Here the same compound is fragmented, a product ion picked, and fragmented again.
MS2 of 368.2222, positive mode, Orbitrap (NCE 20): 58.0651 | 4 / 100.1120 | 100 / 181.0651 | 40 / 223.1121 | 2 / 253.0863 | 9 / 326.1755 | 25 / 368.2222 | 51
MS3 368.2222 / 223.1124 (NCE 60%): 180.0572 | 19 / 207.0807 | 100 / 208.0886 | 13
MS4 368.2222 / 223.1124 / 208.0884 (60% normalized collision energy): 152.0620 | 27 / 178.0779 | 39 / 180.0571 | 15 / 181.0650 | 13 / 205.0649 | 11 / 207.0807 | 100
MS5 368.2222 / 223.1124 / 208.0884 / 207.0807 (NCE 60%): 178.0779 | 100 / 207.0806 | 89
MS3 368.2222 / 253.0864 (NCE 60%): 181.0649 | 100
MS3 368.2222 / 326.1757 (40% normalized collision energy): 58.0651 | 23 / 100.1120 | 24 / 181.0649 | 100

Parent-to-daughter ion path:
C23H30NO3+, minus C7H17N gives C16H13O3+
C23H30NO3+, minus C3H6 gives C20H24NO3+
ADDUCT: [M]+
FORMULA: C23H30NO3+
SMILES: CC(C)[N+](C)(CCOC(=O)C1c2ccccc2Oc2ccccc21)C(C)C
NAME: propantheline
